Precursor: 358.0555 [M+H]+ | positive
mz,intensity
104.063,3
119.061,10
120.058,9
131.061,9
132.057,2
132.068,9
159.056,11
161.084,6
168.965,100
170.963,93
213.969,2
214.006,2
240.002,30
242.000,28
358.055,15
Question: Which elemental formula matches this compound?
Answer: C17H16BrN3O
Question: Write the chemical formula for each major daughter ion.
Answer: 240.002 C10H11BrNO+; 168.965 C7H6Br+; 159.056 C9H7N2O+
Question: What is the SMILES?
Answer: CN(Cc1ccc(Br)cc1)C(=O)Cn1cnc2ccccc21
Question: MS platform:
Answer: Bruker timsTOF Pro 2
Question: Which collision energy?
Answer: 40 eV
Question: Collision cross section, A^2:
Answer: 174.6
